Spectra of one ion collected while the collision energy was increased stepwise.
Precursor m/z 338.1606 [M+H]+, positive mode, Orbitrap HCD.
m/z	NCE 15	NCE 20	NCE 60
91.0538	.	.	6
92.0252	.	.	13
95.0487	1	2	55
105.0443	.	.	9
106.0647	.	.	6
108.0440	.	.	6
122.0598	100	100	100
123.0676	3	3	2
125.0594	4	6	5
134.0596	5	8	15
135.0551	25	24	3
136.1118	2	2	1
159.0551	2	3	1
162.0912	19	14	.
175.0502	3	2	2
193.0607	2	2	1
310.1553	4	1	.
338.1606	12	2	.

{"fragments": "162.0912 C10H12NO+; 134.0596 C8H8NO+; 95.0487 C6H7O+", "formula": "C18H19N5O2", "smiles": "c1cc(-n2nnc(C(=O)N(CC)c3ccccc3C)n2)ccc1OC"}
